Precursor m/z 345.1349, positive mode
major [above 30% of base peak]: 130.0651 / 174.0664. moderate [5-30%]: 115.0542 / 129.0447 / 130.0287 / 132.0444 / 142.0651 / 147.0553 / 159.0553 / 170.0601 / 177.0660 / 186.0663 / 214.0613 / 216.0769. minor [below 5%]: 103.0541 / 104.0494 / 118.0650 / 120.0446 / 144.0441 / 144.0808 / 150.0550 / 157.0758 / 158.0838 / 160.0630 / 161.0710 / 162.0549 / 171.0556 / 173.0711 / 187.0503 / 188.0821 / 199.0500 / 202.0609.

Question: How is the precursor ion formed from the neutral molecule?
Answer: [M+H]+
Question: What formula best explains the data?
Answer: C20H16N4O2
Question: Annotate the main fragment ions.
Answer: 174.0664 C9H8N3O+, 170.0601 C11H8NO+, 130.0651 C9H8N+
Question: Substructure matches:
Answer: lactam, benzene ring, indole, pyrimidine
Question: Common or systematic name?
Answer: Glyantrypine
Question: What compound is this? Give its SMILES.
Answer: O=C1NCc2nc3ccccc3c(=O)n2C1Cc1c[nH]c2ccccc12
Question: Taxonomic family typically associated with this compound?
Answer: Trichocomaceae
Question: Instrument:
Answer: Orbitrap ID-X
Question: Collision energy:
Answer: NCE 60%
